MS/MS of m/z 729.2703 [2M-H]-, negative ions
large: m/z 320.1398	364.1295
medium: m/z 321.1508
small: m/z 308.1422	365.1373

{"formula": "C20H19N3O4", "fragments": "364.1295 C20H18N3O4-; 320.1398 C19H18N3O2-; 308.1422 C18H18N3O2-", "smiles": "Cc1c(C(=O)O)cnn1-c1ccc(C(=O)N2CCCC2c2ccco2)cc1", "instrument": "Bruker timsTOF Pro 2", "collision_energy": "20/40/60 eV combined", "ccs": "258.6"}
